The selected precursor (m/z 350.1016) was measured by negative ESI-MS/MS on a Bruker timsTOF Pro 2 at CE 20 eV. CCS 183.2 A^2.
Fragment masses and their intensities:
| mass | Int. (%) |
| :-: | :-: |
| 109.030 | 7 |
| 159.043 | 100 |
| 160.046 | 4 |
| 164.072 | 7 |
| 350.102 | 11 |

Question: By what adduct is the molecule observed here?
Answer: [M-H]-
Question: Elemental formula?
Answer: C18H16F3NO3
Question: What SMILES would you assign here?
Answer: O=C(Cc1cccc(C(F)(F)F)c1)NCC1COc2ccccc2O1
Question: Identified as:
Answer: N-[(2,3-dihydro-1,4-benzodioxin-2-yl)methyl]-2-[3-(trifluoromethyl)phenyl]acetamide
